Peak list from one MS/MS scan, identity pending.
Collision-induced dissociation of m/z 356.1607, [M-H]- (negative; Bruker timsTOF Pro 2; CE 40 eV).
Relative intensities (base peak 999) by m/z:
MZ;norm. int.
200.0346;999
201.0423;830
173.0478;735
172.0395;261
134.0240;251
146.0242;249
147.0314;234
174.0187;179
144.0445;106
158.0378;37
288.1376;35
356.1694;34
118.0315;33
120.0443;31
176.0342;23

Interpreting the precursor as [M-H]- gives M = 356.1607 + 1.0073, i.e. 357.1680 Da.
Of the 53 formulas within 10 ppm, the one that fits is C19H23N3O4 (-2.5 ppm, RDBE 10).
Taking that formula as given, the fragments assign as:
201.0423 C11H7NO3-, loss of C8H15N2O
200.0346 C11H6NO3-, loss of C8H16N2O
173.0478 C10H7NO2-, loss of C9H15N2O2
172.0395 C10H6NO2-, loss of C9H16N2O2
147.0314 C8H5NO2-, loss of C11H17N2O2
146.0242 C8H4NO2-, loss of C11H18N2O2
134.0240 C7H4NO2-, loss of C12H18N2O2
The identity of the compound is CN(C(=O)COc1cccc(NC(=O)c2ccco2)c1)C1CCNCC1, formula C19H23N3O4.
